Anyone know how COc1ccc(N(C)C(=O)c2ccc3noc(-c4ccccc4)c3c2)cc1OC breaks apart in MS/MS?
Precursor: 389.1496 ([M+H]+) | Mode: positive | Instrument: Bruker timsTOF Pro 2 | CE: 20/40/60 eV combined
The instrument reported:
105.0340 12 C7H5O+
139.0548 38
166.0659 74 C12H8N+
166.0866 32 C9H12NO2+
167.0763 19
194.0603 34 C13H8NO+
194.0814 9 C10H12NO3+
195.0677 8
221.0473 6 C14H7NO2+
222.0556 83 C14H8NO2+
389.1505 100 C23H21N2O4+
